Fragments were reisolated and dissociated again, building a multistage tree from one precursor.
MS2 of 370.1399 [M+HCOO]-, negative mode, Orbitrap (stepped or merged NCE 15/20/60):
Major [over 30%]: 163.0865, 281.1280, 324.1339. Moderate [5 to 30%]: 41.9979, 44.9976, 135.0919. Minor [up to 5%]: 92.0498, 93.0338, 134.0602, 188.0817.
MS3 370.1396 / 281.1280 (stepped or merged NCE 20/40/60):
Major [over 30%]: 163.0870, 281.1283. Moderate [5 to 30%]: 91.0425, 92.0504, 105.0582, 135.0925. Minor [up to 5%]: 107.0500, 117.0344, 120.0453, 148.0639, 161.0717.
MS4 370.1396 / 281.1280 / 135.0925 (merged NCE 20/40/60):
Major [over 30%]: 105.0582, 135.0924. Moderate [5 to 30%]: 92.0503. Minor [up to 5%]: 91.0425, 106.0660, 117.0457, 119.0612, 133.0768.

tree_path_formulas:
C19H20N3O5-, minus C2H3NO3 gives C17H17N2O2-, minus C9H6O2 gives C8H11N2-
formula: C18H19N3O3
smiles: CN(C)C(=O)c1cccc(NC(=O)NC2COc3ccccc32)c1
